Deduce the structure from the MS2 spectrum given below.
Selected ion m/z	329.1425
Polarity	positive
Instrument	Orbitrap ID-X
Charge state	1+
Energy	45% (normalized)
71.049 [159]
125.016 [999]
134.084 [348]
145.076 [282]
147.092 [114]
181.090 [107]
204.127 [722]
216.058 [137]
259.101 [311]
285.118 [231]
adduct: [M+H]+
precursor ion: C19H22ClN2O+
diagnostic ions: 125.016 = chlorobenzyl
formula: C19H21ClN2O
smiles: CC1CCN(c2cc(N)cc(C(=O)c3ccc(Cl)cc3)c2)CC1
